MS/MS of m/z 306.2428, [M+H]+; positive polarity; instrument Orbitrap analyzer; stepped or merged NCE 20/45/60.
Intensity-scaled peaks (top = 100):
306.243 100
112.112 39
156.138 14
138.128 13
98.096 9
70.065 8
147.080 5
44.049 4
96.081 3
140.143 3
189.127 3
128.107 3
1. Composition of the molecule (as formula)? C19H31NO2
2. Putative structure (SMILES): Cc1ccc(C(C)C)c(OCC(O)CN2CCC(C)CC2)c1
